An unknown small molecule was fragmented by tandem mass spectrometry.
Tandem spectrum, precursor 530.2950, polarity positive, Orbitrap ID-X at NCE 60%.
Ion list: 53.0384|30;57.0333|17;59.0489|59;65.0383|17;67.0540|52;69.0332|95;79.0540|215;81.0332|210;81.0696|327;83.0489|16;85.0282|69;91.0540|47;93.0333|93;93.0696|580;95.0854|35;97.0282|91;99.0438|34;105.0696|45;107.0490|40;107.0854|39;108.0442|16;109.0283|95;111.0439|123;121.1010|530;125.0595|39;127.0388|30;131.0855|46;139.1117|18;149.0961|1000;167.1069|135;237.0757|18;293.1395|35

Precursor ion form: [M+NH4]+. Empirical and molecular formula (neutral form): C26H40O10. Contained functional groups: ester, alcohol, glycoside. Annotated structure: CC(C)(O)C1CC=C(C(=O)OCC2OC(OC(=O)C3=CCC(C(C)(C)O)CC3)C(O)C(O)C2O)CC1. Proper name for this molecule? Cuniloside B. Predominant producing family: Myrtaceae.
